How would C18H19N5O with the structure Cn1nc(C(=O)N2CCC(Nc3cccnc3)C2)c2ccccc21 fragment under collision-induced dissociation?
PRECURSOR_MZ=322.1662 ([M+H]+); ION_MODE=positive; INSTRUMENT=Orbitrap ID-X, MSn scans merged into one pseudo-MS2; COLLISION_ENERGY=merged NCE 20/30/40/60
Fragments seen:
322.1660 ... 42 "C18H20N5O+", 177.0658 ... 5, 159.0551 ... 100 "C9H7N2O+", 105.0446 ... 6 "C6H5N2+", 104.0493 ... 22 "C7H6N+", 95.0490 ... 19, 77.0385 ... 15 "C6H5+", 51.0229 ... 7 "C4H3+"
